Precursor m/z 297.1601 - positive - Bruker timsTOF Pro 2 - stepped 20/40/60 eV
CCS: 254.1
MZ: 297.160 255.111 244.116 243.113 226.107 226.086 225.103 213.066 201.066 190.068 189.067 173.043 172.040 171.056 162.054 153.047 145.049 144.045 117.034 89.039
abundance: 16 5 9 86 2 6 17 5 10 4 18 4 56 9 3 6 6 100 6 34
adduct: [M+H]+
formula: C18H20N2O2
smiles: O=C(c1cc2ccccc2c(=O)[nH]1)N(CC1CC1)CC1CC1
name: N,N-bis(cyclopropylmethyl)-1-oxo-1,2-dihydroisoquinoline-3-carboxamide
